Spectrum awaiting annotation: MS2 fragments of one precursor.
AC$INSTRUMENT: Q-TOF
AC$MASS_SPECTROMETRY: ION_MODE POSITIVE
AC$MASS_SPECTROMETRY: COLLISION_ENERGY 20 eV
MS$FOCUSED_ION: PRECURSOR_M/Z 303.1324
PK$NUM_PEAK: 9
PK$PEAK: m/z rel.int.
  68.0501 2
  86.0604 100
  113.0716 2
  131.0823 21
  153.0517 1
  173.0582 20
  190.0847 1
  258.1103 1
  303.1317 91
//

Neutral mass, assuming [M+H]+: 303.1324 - 1.0073 = 302.1251 Da.
38 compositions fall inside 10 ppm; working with C14H17F3N2O2 (+3.0 ppm; RDBE 6).
Going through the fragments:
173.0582 C9H8F3+, loss of C5H10N2O2
131.0823 C5H11N2O2+, loss of C9H7F3
86.0604 C4H8NO+, loss of C10H10F3NO
Q: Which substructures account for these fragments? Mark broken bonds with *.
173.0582 *C(C)c1cccc(C(F)(F)F)c1
131.0823 *NC(=O)C1CC(O)CN1
86.0604 *C1CC(O)CN1
Identity: 4-hydroxy-N-{1-[3-(trifluoromethyl)phenyl]ethyl}pyrrolidine-2-carboxamide, C14H17F3N2O2, structure CC(NC(=O)C1CC(O)CN1)c1cccc(C(F)(F)F)c1.
